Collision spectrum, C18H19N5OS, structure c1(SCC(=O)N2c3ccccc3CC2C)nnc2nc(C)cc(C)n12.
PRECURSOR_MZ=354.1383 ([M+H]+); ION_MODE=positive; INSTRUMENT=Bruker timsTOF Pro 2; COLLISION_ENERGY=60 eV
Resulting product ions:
80.050 (5, C5H6N+), 81.058 (6, C5H7N+), 93.045 (5), 106.065 (3, C7H8N+), 107.061 (23), 108.068 (100), 117.057 (3, C8H7N+), 118.065 (5, C8H8N+), 130.065 (5, C9H8N+), 131.073 (5, C9H9N+), 134.071 (5), 144.081 (2, C10H10N+), 146.097 (4, C10H12N+), 149.083 (11, C7H9N4+), 166.044 (7), 193.055 (17, C8H9N4S+)
Collision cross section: 185.6
